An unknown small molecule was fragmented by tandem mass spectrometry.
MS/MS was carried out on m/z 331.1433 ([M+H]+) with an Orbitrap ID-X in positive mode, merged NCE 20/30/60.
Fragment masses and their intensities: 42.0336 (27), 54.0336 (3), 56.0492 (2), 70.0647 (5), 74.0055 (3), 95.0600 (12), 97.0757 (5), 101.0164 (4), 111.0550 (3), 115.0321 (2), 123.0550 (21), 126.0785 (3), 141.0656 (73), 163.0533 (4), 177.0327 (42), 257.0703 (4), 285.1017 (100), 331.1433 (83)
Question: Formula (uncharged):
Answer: C13H22N4O4S
Question: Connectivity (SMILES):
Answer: CCOC(=O)N1CCCN(S(=O)(=O)c2cn(C)c(C)n2)CC1
